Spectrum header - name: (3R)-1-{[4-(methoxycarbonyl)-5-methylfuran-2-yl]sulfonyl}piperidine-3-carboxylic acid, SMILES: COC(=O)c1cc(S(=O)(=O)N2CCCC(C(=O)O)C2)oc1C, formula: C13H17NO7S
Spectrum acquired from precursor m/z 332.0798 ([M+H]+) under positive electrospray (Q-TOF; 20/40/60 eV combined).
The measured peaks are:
#Ion m/z	Height	assignment
83.0492	10	C5H7O+
113.0237	14
123.0081	27	C6H3O3+
141.0551	9	C7H9O3+
155.0344	18
160.0763	8
162.0918	6
190.0872	5
202.0870	18
203.0016	37	C7H7O5S+
218.0821	14
222.1133	5
232.0280	12	C8H10NO5S+
234.1134	100
286.0749	76	C12H16NO5S+
314.0704	63	C13H16NO6S+
CCS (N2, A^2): 172.0
